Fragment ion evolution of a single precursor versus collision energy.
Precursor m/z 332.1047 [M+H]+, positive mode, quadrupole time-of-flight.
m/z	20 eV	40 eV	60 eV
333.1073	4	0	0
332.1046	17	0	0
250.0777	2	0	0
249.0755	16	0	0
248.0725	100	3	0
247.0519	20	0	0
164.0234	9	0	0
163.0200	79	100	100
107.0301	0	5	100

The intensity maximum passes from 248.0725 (C13H11FNO3+) at low energy to 163.0200 (C9H4FO2+) at high energy.
Question: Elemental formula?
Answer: C16H14FN3O4
Question: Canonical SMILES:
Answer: Cc1nnc(C2COCCN2C(=O)c2cc3cc(F)ccc3o2)o1
